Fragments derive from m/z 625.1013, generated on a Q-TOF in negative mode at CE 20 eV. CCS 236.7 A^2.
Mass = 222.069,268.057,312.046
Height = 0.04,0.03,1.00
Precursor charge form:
[2M-H]-
Identify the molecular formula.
C14H16ClNO3S
Best-matching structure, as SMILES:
OC(=O)C1(NC(=O)CCc2ccccc2Cl)CCSC1
